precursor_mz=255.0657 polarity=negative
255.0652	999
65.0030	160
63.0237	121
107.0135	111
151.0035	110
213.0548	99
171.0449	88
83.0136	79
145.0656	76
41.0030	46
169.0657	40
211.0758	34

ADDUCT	[M-H]-
CANDIDATE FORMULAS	C15H12O4 (-2.3 ppm), C16H13FS (+3.0 ppm), C7H14ClFN4O3 (-3.4 ppm); 15 CHNOPSFCl formulas within 5 ppm
FORMULA	C15H12O4
FRAGMENTS	151.0035 C7H3O4-, 107.0135 C6H3O2-, 63.0237 C5H3-
CLASS	Phenylpropanoids and polyketides > Flavonoids > Flavans
NP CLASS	Shikimates and Phenylpropanoids / Flavonoids / Flavanones
SMILES	O=C1CC(c2ccccc2)Oc2cc(O)cc(O)c21
REPORTED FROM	Glycyrrhiza glabra, Boesenbergia rotunda and 112 more
INSTRUMENT	Orbitrap ID-X
COLLISION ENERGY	stepped or merged NCE 20/45/60
